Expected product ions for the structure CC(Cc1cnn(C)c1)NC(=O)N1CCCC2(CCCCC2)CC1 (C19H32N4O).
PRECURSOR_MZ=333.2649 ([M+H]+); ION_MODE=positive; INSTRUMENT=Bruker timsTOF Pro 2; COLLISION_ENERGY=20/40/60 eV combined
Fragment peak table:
81.070 115 C6H9+
95.061 161 C5H7N2+
95.086 190 C7H11+
109.102 272 C8H13+
123.092 206 C7H11N2+
168.175 414 C11H22N+
194.155 999 C12H20NO+
333.266 707 C19H33N4O+
CCS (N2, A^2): 183.8
